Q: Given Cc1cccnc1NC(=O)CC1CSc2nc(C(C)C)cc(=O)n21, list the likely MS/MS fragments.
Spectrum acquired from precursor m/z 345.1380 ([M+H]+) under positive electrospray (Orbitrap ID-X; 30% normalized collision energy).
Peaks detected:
109.076,6[C6H9N2+] 147.091,3[C9H11N2+] 175.086,45[C10H11N2O+] 209.074,12[C10H13N2OS+] 237.069,100[C11H13N2O2S+] 345.137,8[C17H21N4O2S+]
